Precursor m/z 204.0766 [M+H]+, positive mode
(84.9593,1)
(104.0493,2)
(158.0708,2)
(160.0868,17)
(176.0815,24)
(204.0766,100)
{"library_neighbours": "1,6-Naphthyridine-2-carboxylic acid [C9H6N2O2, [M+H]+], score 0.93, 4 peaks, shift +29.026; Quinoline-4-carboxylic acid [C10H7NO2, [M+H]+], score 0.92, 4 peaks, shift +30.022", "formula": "C10H9N3O2", "rdbe": "8", "groups": "carboxylic acid, benzene ring", "smiles": "Cn1cnc(-c2ccc(C(=O)O)cc2)n1", "instrument": "Orbitrap ID-X", "collision_energy": "NCE 20%"}
